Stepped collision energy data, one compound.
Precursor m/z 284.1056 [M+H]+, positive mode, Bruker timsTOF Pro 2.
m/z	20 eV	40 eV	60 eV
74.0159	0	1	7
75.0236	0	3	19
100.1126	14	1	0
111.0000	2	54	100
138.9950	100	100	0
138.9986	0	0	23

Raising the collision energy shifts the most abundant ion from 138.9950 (C7H4ClO+) to 111.0000 (C6H4Cl+).
1. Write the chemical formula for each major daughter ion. 138.9950 C7H4ClO+; 111.0000 C6H4Cl+; 100.1126 C6H14N+; 75.0236 C6H3+
2. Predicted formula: C14H18ClNO3
3. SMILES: CC(C)(C)CN(CC(=O)O)C(=O)c1ccc(Cl)cc1
